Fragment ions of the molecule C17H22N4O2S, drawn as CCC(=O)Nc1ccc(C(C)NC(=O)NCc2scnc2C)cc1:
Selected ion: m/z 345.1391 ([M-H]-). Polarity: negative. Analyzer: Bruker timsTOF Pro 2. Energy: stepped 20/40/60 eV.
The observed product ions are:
#1 {118.067, 339} "C8H8N-"
#2 {127.034, 356} "C5H7N2S-"
#3 {170.039, 501} "C6H8N3OS-"
#4 {174.092, 999} "C11H12NO-"
#5 {345.138, 81} "C17H21N4O2S-"
Ion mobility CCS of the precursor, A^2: 182.4
